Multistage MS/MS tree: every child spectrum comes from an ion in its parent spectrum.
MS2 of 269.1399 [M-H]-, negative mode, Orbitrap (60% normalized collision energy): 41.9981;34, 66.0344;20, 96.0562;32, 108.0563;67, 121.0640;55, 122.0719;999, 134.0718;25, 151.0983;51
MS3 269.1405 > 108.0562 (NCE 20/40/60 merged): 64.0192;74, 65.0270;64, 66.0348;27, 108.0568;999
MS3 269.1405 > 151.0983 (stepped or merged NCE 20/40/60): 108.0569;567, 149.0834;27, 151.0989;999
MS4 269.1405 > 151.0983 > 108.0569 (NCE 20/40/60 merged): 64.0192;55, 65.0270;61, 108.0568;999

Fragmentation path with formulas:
C15H17N4O- -(C10H11NO)-> C5H6N3-
C15H17N4O- -(C8H6O)-> C7H11N4- -(C2H5N)-> C5H6N3-
FORMULA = C15H18N4O
SMILES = Cc1nc(C2CCN(C(=O)c3ccccc3C)C2)n[nH]1
NAME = 5-methyl-3-[1-(2-methylbenzoyl)pyrrolidin-3-yl]-1H-1,2,4-triazole
